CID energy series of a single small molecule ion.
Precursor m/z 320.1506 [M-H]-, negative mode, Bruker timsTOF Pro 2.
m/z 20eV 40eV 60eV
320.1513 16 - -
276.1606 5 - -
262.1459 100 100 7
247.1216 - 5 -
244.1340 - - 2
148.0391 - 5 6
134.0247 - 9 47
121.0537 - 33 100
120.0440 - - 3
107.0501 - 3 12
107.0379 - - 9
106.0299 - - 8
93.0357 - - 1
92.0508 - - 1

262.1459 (C15H20NO3-) is most intense at low collision energy but is overtaken by 121.0537 (C7H7NO-) at high collision energy.
1. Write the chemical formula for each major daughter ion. 262.1459 C15H20NO3-; 134.0247 C7H4NO2-; 121.0537 C7H7NO-; 107.0501 C7H7O-
2. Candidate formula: C17H23NO5
3. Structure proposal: Cc1cc(OCC(=O)O)ccc1NC(=O)C(C)C1CCOCC1
4. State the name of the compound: 2-{3-methyl-4-[2-(oxan-4-yl)propanamido]phenoxy}acetic acid
